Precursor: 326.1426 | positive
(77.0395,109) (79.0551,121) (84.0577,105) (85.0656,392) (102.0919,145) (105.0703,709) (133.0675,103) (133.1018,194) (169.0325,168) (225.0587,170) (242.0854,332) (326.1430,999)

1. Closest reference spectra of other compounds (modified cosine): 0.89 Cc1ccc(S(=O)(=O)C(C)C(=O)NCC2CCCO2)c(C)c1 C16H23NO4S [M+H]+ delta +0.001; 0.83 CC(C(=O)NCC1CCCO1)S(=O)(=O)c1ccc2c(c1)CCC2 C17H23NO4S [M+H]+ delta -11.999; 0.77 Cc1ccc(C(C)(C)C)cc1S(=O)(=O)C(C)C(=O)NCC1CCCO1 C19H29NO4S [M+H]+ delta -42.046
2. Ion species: [M+H]+
3. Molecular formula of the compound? C16H23NO4S
4. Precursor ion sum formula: C16H24NO4S+
5. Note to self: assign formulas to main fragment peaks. 242.0854 C11H16NO3S+, 225.0587 C11H13O3S+, 169.0325 C8H9O2S+, 105.0703 C8H9+, 85.0656 C5H9O+
6. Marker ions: 77.0395 = phenyl
7. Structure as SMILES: Cc1ccc(S(=O)(=O)C(C)C(=O)NCC2CCCO2)cc1C
8. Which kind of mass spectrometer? Bruker timsTOF Pro 2
9. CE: stepped 20/40/60 eV
10. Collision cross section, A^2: 176.3
